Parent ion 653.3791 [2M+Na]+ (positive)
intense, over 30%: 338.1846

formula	C18H25N3O2
instrument	Bruker timsTOF Pro 2
collision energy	20 eV
ccs	247.0
